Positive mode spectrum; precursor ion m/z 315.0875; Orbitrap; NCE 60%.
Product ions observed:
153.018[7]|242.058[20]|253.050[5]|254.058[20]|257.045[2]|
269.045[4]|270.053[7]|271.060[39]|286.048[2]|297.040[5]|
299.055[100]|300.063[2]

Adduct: [M+H]+
Formula: C17H14O6
Name: 4'-METHYLCHRYSOERIOL
Smiles: COc1ccc(-c2cc(=O)c3c(O)cc(O)cc3o2)cc1OC
Reported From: Artemisia ludoviciana, Artemisia frigida
